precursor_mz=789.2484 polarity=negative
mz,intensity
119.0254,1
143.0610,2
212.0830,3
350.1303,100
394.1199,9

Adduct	[2M-H]-
Formula	C21H18FN3O4
Smiles	O=C(O)c1cc(C(=O)N2CCOC(c3ccccc3F)C2)n(-c2ccccc2)n1
Instrument	Bruker timsTOF Pro 2
Collision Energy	40 eV
Ccs	262.7
